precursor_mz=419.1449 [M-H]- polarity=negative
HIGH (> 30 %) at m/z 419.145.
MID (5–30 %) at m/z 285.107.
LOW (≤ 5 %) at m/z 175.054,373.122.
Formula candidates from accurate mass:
C21H25FN2O4S (+0.6 ppm), C17H30ClN4O2PS (+1.5 ppm), C16H34ClO6PS (+4.6 ppm); 95 CHNOPSFCl formulas within 5 ppm
Which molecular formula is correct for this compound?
C21H25FN2O4S
Which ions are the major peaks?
285.107 C13H18FN2O2S-
rdbe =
10
2D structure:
O=C(COc1ccccc1)N1CCC(CNS(=O)(=O)Cc2cccc(F)c2)CC1
Instrument:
Orbitrap ID-X
Which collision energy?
NCE 20%
